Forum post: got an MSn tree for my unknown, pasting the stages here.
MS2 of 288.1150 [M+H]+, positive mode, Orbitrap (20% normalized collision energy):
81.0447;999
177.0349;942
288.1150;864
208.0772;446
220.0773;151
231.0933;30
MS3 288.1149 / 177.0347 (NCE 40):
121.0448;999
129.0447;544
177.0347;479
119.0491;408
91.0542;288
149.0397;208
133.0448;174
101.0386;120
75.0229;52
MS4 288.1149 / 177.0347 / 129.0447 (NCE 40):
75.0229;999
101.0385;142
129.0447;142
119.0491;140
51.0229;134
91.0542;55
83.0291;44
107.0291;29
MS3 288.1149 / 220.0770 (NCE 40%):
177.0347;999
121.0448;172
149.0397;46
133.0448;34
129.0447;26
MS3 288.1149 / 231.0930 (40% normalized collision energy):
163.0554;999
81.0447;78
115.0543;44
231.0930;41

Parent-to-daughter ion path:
C15H15FN3O2+, minus C5H9N3 gives C10H6FO2+
C15H15FN3O2+, minus C3H4N2 gives C12H11FNO2+
C15H15FN3O2+, minus C2H3NO gives C13H12FN2O+
Which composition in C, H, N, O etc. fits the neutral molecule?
C15H14FN3O2
Suggested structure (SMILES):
c12cc(F)ccc1oc(C(=O)N(C)Cc1cn[nH]c1)c2C
